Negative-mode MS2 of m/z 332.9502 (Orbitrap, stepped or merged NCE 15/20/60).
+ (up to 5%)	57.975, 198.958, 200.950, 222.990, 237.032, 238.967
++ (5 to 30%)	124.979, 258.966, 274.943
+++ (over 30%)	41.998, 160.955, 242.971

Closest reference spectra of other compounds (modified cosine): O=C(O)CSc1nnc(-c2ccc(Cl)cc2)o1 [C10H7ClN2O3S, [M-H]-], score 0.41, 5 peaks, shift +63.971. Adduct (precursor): [M-H]-. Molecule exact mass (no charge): 333.9582. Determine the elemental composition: C11H8Cl2N2O4S. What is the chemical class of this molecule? Halobenzenes. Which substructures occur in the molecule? carboxylic acid; thioether; benzene ring; aryl chloride. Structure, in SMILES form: O=C(O)CSc1nnc(COc2ccc(Cl)cc2Cl)o1.
